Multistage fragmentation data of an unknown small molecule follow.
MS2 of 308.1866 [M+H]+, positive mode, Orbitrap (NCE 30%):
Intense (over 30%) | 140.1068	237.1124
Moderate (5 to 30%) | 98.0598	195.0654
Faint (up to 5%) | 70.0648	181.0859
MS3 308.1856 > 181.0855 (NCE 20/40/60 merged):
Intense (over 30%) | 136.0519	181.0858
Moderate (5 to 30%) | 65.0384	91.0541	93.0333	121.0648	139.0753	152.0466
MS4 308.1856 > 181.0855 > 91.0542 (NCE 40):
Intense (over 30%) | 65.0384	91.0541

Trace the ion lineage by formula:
C17H26NO4+ -(C7H13NO)-> C10H13O3+ -(C3H6O3)-> C7H7+
Chemical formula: C17H25NO4. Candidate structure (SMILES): COc1cc(OC)c(C(=O)CCCN2CCCC2)c(OC)c1. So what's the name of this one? Buflomedil.
